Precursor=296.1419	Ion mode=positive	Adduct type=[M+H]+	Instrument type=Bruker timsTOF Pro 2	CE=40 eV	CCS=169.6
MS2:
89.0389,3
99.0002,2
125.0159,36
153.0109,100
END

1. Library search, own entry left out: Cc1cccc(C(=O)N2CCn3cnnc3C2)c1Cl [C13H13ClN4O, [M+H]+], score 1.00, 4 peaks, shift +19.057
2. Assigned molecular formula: C16H22ClNO2
3. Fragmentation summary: 153.0109 C8H6ClO+; 125.0159 C7H6Cl+
4. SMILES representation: Cc1cc(C(=O)N2CCC(O)CC(C)(C)C2)ccc1Cl
